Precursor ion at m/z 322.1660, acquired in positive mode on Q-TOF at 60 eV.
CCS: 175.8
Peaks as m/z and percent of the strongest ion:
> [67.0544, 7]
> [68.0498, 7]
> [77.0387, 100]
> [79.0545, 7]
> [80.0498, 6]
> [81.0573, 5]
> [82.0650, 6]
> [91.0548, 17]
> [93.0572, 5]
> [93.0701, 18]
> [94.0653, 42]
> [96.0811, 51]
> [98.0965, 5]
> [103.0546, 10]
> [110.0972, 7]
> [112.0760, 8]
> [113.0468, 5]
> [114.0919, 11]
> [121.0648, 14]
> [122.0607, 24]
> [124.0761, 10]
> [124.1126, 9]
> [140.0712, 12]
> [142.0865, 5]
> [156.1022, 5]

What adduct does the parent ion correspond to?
[M+H]+
What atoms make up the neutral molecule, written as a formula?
C17H23NO5
Which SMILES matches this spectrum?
COCC1(C(=O)O)CCN(C(=O)C(C)Oc2ccccc2)CC1
